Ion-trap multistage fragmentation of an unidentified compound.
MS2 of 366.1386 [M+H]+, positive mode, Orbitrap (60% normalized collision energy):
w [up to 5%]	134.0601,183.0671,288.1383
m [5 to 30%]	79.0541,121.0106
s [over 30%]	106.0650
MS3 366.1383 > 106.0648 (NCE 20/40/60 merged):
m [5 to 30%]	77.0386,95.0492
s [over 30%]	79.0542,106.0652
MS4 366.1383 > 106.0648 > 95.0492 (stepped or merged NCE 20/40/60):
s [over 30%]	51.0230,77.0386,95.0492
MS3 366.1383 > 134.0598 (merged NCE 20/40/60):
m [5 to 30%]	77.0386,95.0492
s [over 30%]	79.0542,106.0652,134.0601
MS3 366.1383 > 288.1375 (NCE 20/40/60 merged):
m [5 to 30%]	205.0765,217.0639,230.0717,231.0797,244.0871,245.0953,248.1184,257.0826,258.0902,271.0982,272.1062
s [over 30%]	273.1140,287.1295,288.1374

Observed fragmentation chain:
C19H20N5OS+ -(C12H12N4OS)-> C7H8N+
C19H20N5OS+ -(C11H12N4S)-> C8H8NO+
FORMULA: C19H19N5OS
SMILES: CCc1c(C#N)c(SC(C(N)=O)c2ccccc2)nc(N(C)C)c1C#N
